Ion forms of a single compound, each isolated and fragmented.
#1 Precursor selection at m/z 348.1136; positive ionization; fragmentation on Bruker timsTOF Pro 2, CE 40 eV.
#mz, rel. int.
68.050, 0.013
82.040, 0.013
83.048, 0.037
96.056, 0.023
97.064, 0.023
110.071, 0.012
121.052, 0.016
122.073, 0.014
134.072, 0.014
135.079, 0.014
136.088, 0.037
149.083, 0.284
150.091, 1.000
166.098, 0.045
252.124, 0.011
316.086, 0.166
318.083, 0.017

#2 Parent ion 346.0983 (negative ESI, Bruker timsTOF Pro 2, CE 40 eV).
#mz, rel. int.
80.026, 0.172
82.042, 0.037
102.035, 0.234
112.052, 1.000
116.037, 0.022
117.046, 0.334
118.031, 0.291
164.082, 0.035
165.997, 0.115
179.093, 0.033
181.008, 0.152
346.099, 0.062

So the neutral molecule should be 347.1063 from 348.1136 as [M+H]+; 347.1056 from 346.0983 as [M-H]-.
Question: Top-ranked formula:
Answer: C15H17N5O3S
Question: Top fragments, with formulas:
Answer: from the [M-H]- precursor, 181.008 C7H5N2O2S-; 117.046 C7H5N2-; 112.052 C4H6N3O-; 102.035 C7H4N-; 80.026 C3H2N3-
Question: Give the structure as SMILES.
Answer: COCc1nc2n(n1)CCCC2NS(=O)(=O)c1ccc(C#N)cc1
